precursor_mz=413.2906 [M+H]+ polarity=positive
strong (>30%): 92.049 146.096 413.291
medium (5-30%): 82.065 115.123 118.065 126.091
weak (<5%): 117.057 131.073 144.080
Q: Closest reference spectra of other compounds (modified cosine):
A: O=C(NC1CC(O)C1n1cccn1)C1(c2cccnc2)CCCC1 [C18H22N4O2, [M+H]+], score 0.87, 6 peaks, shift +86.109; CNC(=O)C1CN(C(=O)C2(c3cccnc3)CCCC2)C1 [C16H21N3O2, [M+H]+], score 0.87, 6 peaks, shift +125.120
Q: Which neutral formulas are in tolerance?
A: C24H36N4O2 (-1.2 ppm), C16H38ClFN8O (-1.9 ppm), C23H40O6 (+2.0 ppm), C17H33FN10O (+2.5 ppm); 21 CHNOPSFCl formulas within 5 ppm
Q: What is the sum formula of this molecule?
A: C24H36N4O2
Q: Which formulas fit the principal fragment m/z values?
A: 146.096 C10H12N+; 115.123 C6H15N2+; 92.049 C6H6N+
Q: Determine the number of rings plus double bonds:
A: 9
Q: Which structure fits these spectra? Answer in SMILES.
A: CCN1CCN(C(=O)CC2CCN(C(=O)C3(c4cccnc4)CCCC3)CC2)CC1
Q: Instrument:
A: Orbitrap ID-X
Q: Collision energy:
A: stepped or merged NCE 15/20/45/60
